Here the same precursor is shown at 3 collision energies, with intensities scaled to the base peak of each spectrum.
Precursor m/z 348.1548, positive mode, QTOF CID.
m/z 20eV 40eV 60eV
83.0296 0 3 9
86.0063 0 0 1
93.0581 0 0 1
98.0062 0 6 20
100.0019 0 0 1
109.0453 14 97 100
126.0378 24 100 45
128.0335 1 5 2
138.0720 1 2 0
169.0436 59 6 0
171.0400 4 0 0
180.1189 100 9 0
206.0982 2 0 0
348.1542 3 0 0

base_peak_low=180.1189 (C11H15FN+); base_peak_high=109.0453 (C7H6F+)
Which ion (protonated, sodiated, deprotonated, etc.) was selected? [M+H]+. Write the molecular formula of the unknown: C18H22FN3OS. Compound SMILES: CCC(NC(=O)N(Cc1ccccc1F)C1CCC1)c1nccs1. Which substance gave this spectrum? 1-cyclobutyl-1-[(2-fluorophenyl)methyl]-3-[1-(1,3-thiazol-2-yl)propyl]urea.
